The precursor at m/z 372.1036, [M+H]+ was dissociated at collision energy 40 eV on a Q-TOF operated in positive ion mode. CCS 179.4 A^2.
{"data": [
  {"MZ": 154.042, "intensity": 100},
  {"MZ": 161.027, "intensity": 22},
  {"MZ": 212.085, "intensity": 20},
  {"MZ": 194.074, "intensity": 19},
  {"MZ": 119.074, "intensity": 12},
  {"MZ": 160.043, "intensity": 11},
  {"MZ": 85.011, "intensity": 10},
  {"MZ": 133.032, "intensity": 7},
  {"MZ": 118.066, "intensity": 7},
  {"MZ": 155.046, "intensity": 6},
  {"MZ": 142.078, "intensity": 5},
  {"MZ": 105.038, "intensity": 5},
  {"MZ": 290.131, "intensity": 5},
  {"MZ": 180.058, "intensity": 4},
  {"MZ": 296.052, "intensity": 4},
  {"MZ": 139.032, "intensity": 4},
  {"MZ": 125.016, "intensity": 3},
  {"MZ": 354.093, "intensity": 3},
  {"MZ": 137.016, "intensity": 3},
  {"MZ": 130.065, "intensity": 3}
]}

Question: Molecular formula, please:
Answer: C17H22ClNO4S
Question: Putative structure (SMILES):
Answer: CC1COC(c2cccc(Cl)c2)CN1C(=O)C1CCCCS1(=O)=O
Question: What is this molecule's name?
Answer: 2-[2-(3-chlorophenyl)-5-methylmorpholine-4-carbonyl]-1lambda6-thiane-1,1-dione
